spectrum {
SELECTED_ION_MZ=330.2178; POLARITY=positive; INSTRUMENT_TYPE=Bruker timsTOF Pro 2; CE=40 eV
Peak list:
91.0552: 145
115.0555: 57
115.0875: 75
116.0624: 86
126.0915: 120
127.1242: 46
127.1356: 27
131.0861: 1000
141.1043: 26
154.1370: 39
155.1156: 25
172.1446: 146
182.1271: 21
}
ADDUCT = [M+H]+
FORMULA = C19H27N3O2
GROUPS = amide, lactam, tertiary amine, benzene ring, piperazine
SMILES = CN1CCN(CC(=O)NC2CCCc3ccccc32)C(C)(C)C1=O
